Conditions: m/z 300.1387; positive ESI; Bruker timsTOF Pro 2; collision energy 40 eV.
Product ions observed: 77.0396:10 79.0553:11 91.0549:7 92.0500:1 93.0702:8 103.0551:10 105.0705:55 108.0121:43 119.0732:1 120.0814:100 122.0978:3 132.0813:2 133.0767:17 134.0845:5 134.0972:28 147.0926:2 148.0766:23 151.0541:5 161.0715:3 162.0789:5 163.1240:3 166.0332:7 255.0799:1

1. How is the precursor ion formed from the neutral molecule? [M+H]+
2. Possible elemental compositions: C21H17NO (+1.4 ppm), C13H18F5NO (+1.9 ppm), C13H21N3O3S (+3.5 ppm), C9H21N3O8 (-4.8 ppm), C10H25N3O3S2 (-7.7 ppm); 31 CHNOPSFCl formulas within 10 ppm
3. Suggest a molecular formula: C13H21N3O3S
4. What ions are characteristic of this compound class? 91.0549 = benzyl/tropylium; 77.0396 = phenyl
5. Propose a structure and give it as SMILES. CCc1cccc(NC(=O)CN(C)S(=O)(=O)N(C)C)c1
